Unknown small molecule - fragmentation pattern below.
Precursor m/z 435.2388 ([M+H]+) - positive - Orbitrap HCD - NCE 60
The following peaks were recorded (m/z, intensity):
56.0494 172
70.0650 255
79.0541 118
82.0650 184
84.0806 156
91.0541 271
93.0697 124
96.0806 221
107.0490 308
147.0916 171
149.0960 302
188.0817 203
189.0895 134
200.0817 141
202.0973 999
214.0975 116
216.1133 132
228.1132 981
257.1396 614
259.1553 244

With [M+H]+ as the ion type, we get M = 435.2388 - 1.0073 = 434.2315.
53 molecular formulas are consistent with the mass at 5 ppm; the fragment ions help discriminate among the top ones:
C25H30N4O3 -0.6 ppm, 100%
C20H31ClN8O +1.4 ppm, 100%
C19H31N8O2P +1.8 ppm, 100%
C18H30N10OS -2.2 ppm, 100%
Fragment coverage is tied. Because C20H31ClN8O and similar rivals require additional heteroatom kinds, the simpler C25H30N4O3 is chosen (-0.6 ppm; RDBE 13).
Product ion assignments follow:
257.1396 C14H17N4O+, loss of C11H14O2
228.1132 C13H14N3O+, loss of C12H17NO2
202.0973 C11H12N3O+, loss of C14H19NO2
149.0960 C10H13O+, loss of C15H18N4O2
107.0490 C7H7O+, loss of C18H24N4O2
Formula C25H30N4O3 - structure CC(C)c1ccc(OCC(=O)N2CCC(c3nn(C)c(=O)n3-c3ccccc3)CC2)cc1.
